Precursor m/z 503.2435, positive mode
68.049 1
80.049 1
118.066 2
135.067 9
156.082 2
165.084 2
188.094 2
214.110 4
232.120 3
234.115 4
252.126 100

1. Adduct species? [2M+H]+
2. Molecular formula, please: C11H14FN5O
3. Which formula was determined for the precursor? C22H29F2N10O2+
4. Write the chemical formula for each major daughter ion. 234.115 C11H13FN5+
5. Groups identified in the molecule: alcohol, pyrrolidine
6. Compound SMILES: Cc1nnc2ccc(N3CC(F)CC3CO)nn12
7. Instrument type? Bruker timsTOF Pro 2
8. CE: 60 eV
9. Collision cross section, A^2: 233.6
